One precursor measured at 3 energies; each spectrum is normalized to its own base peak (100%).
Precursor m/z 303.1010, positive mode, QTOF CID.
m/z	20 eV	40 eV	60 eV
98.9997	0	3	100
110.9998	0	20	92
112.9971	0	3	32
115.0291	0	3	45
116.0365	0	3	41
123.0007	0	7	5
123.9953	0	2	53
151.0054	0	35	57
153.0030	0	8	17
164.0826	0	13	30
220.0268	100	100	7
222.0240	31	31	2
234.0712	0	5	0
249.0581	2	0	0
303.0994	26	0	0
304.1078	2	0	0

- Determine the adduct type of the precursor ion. [M+H-NH3]+
- For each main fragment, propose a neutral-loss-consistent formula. 220.0268 C10H7ClN3O+, 164.0826 C8H10N3O+, 110.9998 C6H4Cl+
- State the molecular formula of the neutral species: C15H18ClN5O
- Inferred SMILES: c1ccc(-n2nc(C)c(C(=O)N3CCCC(N)C3)n2)cc1Cl
